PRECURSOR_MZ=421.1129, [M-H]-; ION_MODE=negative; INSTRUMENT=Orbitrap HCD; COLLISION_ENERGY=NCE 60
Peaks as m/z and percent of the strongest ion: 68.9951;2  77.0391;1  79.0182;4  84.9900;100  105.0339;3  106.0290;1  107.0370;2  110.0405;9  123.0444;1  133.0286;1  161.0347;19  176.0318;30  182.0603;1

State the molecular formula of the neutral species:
C19H17F3N4O4
What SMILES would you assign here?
c1(-c2ccc(=O)n(CCCNC(=O)Nc3ccc(OC(F)(F)F)cc3)n2)ccco1
